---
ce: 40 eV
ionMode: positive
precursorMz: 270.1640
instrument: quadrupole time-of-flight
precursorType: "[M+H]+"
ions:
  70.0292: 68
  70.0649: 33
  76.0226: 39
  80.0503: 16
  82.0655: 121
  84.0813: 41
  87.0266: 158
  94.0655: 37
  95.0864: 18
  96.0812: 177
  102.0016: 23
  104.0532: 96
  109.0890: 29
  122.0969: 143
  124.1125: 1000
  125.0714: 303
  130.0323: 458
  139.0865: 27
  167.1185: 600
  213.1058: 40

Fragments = 167.1185 C9H15N2O+, 130.0323 C5H8NOS+, 125.0714 C6H9N2O+, 124.1125 C8H14N+, 122.0969 C8H12N+, 96.0812 C6H10N+, 87.0266 C4H7S+, 82.0655 C5H8N+
Diagnostic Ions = 84.0813 = tetrahydropyridinium (piperidine type)
Formula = C13H23N3OS
Smiles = C=CCN1CCC(NC(=O)N2CCSCC2)CC1
